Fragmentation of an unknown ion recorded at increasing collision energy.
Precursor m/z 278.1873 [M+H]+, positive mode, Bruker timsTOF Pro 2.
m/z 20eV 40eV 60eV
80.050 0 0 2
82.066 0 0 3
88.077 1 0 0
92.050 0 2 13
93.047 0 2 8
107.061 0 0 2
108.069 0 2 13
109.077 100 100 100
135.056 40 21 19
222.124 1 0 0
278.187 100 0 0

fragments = 135.056 C7H7N2O+, 109.077 C6H9N2+, 108.069 C6H8N2+, 92.050 C6H6N+
formula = C15H23N3O2
smiles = C1C(NC(=O)Nc2ccnc(C)c2)C(C)(C)OC1(C)C
